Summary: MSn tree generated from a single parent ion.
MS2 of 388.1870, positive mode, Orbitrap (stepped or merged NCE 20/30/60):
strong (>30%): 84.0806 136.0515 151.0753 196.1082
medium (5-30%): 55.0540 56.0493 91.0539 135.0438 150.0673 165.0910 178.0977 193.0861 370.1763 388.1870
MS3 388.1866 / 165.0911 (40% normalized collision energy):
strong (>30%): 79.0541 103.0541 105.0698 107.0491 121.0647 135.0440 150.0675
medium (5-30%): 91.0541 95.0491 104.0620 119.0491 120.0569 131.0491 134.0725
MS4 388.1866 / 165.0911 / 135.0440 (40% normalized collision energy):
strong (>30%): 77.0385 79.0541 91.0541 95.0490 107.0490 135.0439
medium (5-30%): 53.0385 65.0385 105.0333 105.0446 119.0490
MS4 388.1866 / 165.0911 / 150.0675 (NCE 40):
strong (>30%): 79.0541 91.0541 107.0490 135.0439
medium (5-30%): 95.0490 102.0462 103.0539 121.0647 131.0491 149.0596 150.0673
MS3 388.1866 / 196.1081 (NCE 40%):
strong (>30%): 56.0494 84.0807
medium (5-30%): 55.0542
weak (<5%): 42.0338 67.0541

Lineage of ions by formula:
C20H26N3O5+, minus C10H13N3O3 gives C10H13O2+, minus C2H6 gives C8H7O2+
C20H26N3O5+, minus C10H13N3O3 gives C10H13O2+, minus CH3 gives C9H10O2+
C20H26N3O5+, minus C11H12O3 gives C9H14N3O2+
What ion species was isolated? [M+H]+. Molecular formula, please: C20H25N3O5. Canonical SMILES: COc1cccc(CCC(=O)N2CCC(n3cc(C(=O)O)cn3)CC2)c1OC.
